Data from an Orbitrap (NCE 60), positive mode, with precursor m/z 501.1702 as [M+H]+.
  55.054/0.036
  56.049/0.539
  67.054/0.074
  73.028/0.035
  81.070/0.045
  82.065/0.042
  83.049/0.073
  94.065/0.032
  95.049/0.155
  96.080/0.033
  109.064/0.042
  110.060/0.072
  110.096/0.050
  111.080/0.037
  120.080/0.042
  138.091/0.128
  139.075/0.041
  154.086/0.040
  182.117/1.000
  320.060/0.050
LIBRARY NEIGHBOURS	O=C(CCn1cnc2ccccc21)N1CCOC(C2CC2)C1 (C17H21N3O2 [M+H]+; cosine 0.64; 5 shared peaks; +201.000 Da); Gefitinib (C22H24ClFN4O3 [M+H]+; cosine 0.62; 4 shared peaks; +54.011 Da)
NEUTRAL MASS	500.1627
FORMULA	C25H26ClFN4O4
SMILES	COc1cc2ncnc(Nc3ccc(F)c(Cl)c3)c2cc1OCCN1CC2(CC2)C2(C1)OCCO2
NAME	Simotinib
